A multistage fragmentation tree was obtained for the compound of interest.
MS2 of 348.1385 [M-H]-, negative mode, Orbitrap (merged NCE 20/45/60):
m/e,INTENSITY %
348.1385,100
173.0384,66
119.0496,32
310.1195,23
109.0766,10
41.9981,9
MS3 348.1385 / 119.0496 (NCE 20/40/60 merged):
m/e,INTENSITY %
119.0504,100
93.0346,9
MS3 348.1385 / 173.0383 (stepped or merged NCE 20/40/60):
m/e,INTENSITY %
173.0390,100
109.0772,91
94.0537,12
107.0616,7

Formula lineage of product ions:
C17H22N3O3S-, minus C9H15N3O2S gives C8H7O-
C17H22N3O3S-, minus C11H13NO gives C6H9N2O2S-
Identify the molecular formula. C17H23N3O3S
Please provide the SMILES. n1(C)nc(C)c(S(=O)(=O)N2CCC(c3ccc(O)cc3)CC2)c1C
